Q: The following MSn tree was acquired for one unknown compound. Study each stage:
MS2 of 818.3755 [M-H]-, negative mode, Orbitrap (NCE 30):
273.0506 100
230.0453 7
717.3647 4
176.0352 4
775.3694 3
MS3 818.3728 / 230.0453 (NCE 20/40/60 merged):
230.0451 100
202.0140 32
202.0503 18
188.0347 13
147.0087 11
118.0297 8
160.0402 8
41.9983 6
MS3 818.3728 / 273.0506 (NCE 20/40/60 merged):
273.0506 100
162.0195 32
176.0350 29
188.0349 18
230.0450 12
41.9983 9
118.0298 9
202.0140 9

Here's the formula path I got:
C42H48N11O7-, minus C30H40N10O3 gives C12H8NO4-
C42H48N11O7-, minus C29H39N9O2 gives C13H9N2O5-
What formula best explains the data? C42H49N11O7
Which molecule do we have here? BSJ-04-132
Structure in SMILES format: CN(C)C(=O)c1cc2cnc(Nc3ccc(N4CCN(CCCCNC(=O)COc5cccc6c5C(=O)N(C5CCC(=O)NC5=O)C6=O)CC4)cn3)nc2n1C1CCCC1
